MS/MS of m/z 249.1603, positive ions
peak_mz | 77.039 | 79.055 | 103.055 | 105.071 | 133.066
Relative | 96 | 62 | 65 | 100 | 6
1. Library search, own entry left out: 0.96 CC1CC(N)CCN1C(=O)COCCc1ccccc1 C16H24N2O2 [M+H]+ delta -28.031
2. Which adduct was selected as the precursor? [M+H]+
3. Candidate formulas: C14H20N2O2 (+2.2 ppm), C13H25ClO2 (-5.2 ppm), C9H21ClN6 (+5.6 ppm); 7 CHNOPSFCl formulas within 10 ppm
4. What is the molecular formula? C14H20N2O2
5. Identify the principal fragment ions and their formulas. 133.066 C9H9O+, 105.071 C8H9+, 103.055 C8H7+, 77.039 C6H5+
6. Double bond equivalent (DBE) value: 6
7. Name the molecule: 1-[4-(2,5-dimethylbenzoyl)morpholin-2-yl]methanamine
8. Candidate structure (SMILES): Cc1ccc(C)c(C(=O)N2CCOC(CN)C2)c1
9. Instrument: Bruker timsTOF Pro 2
10. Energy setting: 60 eV
11. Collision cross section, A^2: 159.2
